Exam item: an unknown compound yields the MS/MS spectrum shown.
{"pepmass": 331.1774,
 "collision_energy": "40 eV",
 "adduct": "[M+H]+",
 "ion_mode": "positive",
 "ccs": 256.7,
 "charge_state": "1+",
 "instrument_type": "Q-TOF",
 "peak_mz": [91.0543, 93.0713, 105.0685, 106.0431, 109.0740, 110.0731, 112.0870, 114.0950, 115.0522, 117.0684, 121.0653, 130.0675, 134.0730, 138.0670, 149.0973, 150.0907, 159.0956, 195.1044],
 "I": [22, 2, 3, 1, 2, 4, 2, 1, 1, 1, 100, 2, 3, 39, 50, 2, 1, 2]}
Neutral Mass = 330.1692
Precursor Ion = C17H23N4O3+
Fragments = 149.0973 C10H13O+; 138.0670 C6H8N3O+; 110.0731 C5H8N3+; 91.0543 C7H7+
Formula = C17H22N4O3
Rdbe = 9
Groups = amide, methoxy, benzene ring, pyrazole
Smiles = COc1ccccc1C(C)(C)NC(=O)C(=O)Nc1cc(C)n(C)n1
Name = N-(1,5-dimethyl-1H-pyrazol-3-yl)-N'-[2-(2-methoxyphenyl)propan-2-yl]ethanediamide
